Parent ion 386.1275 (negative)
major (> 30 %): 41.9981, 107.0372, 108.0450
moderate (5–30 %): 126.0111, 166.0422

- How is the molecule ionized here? [M-H]-
- Molecular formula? C20H22ClN3O3
- Formula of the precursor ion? C20H21ClN3O3-
- Fragmentation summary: 166.0422 C9H9ClN-, 108.0450 C6H6NO-, 41.9981 CNO-
- Inferred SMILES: CCOc1ccccc1NC(=O)NCC1CC(=O)N(c2ccc(Cl)cc2)C1
- Instrument: Orbitrap ID-X
- Collision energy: NCE 60%
